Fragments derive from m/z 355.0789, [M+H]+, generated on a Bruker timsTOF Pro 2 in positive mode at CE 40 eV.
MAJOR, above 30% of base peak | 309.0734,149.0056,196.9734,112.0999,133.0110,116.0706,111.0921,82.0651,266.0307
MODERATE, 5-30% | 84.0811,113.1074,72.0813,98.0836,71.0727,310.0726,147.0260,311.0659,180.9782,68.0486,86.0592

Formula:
C15H18N2O4S2
Main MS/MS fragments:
309.0734 C14H17N2O2S2+, 196.9734 C8H5O2S2+, 112.0999 C6H12N2+
Losses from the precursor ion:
CH2O2 (formic acid (or H2O + CO)) to 309.0734
Moieties:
carboxylic acid, tertiary amine, sulfonamide, benzene ring, thiophene
In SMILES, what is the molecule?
c1ccc2scc(S(=O)(=O)N3CCCN(CC(=O)O)CC3)c2c1
